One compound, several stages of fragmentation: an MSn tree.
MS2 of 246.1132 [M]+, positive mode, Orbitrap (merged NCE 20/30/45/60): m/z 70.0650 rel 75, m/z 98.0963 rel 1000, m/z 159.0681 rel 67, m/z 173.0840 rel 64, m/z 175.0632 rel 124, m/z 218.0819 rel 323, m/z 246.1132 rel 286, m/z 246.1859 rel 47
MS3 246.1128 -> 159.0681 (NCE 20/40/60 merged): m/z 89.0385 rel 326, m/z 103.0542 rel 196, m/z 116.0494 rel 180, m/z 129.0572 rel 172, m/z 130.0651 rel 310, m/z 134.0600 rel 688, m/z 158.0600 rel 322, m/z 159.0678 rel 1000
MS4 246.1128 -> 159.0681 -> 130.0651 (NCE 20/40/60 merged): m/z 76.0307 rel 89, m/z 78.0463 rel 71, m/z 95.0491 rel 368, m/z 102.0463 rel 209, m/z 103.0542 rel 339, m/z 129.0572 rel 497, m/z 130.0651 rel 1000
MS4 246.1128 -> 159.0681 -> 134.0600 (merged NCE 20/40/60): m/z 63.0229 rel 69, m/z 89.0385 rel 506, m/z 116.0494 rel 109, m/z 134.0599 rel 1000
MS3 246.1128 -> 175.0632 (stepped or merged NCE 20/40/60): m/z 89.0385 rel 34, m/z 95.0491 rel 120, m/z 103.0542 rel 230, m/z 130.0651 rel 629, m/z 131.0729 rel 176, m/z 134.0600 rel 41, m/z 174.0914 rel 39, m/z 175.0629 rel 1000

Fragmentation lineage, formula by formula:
C14H16NO3+ -(C4H7O2)-> C10H9NO+ -(CHO)-> C9H8N+
C14H16NO3+ -(C4H7O2)-> C10H9NO+ -(C2H)-> C8H8NO+
C14H16NO3+ -(C4H7O)-> C10H9NO2+
Question: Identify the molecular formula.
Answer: C14H16NO3+
Question: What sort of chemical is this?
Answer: Organic acids and derivatives > Carboxylic acids and derivatives > Amino acids, peptides, and analogues
Question: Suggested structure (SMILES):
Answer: CCOC(=O)C[n+]1cccc2cc(OC)ccc21
